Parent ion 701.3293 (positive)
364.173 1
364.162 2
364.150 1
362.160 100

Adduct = [2M+Na]+
Neutral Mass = 339.1695
Formula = C18H21N5O2
Instrument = Bruker timsTOF Pro 2
Collision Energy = stepped 20/40/60 eV
Ccs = 271.3
